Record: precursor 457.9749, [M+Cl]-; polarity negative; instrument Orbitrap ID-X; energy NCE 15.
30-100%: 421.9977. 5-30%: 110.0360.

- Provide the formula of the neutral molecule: C17H12Cl3N5O2
- Write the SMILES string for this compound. c1cc(Cl)ccc1C(=O)c1c(Cl)cc(Cn2nnc(C(N)=O)c2N)cc1Cl
- Exam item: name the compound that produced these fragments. Carboxyamidotriazole
